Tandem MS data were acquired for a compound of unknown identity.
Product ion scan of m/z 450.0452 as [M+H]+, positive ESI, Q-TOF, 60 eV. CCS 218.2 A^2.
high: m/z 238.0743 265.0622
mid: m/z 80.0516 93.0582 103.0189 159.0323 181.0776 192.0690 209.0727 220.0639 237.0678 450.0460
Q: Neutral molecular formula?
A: C22H16BrN3O3
Q: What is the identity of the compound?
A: N-(4-bromo-3-methylphenyl)-1,3-dioxo-2-[(pyridin-4-yl)methyl]-2,3-dihydro-1H-isoindole-5-carboxamide
Q: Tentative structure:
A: Cc1cc(NC(=O)c2ccc3c(c2)C(=O)N(Cc2ccncc2)C3=O)ccc1Br
